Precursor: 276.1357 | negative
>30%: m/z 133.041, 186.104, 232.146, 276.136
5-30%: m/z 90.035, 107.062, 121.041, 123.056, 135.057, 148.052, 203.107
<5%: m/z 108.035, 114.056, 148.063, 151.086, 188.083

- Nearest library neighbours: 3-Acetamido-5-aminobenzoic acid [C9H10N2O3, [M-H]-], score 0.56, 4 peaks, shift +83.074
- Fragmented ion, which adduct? [M-H]-
- What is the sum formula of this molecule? C14H19N3O3
- Report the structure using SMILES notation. CCOc1ncnc2c1CN(C(C(=O)O)C1CC1)CC2
- Instrument: Bruker timsTOF Pro 2
- Which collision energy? stepped 20/40/60 eV
- CCS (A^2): 171.2
